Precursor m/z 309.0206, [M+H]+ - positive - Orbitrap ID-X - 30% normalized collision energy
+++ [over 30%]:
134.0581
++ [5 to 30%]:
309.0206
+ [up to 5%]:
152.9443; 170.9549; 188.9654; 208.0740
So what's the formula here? C12H9ClN4O2S. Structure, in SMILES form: O=S(=O)(Nc1cccn2ncnc12)c1ccccc1Cl.
